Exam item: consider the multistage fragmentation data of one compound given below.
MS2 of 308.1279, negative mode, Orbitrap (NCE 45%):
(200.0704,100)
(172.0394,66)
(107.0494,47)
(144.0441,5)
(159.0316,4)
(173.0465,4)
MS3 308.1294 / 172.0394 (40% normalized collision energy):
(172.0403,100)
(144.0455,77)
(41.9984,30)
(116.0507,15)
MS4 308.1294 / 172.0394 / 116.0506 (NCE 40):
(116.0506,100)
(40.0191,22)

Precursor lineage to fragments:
C19H18NO3-, minus C9H12O gives C10H6NO2-, minus C2O2 gives C8H6N-
What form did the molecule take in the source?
[M-H]-
Formula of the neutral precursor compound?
C19H19NO3
Enter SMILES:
O=c1c(CCCOCc2ccccc2)c(O)[nH]c2ccccc12
